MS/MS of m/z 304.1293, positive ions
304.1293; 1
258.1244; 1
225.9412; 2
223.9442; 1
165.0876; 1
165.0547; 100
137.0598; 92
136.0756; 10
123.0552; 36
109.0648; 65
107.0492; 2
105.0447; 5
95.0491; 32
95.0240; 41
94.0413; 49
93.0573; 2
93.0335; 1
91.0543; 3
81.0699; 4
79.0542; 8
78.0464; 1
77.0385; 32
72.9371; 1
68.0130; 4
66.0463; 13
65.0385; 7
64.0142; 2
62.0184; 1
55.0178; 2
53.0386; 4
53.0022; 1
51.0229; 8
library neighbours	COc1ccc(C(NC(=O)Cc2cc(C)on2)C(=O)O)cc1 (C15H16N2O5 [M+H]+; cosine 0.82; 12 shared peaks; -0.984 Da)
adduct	[M+H]+
formula	C15H17N3O4
fragments	165.0547 C9H9O3+; 137.0598 C8H9O2+; 109.0648 C7H9O+; 95.0240 C4H3N2O+; 94.0413 C6H6O+
smiles	CCn1cc(C(=O)NC(C(=O)O)c2ccc(OC)cc2)cn1
instrument	Orbitrap ID-X, MSn scans merged into one pseudo-MS2
collision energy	stepped or merged NCE 15/20/40/60
